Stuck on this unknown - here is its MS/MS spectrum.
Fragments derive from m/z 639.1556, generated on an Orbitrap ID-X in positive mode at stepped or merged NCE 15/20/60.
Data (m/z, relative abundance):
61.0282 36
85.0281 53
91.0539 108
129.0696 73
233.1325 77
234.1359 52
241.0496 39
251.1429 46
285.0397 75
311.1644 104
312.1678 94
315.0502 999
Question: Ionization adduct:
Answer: [M+H]+
Question: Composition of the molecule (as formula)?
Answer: C28H30O17
Question: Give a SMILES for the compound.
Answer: O=c1c(OC2OC(CO)C(O)C(O)C2OC2OC(CO)C(O)C(O)C2O)c(-c2ccc(O)cc2)oc2cc3c(c(O)c12)OCO3
